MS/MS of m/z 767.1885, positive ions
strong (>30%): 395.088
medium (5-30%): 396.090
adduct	[2M+Na]+
formula	C18H17ClN4O3
fragments	395.088 C18H17ClN4NaO3+
rdbe	12
instrument	Bruker timsTOF Pro 2
collision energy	40 eV
ccs	263.1
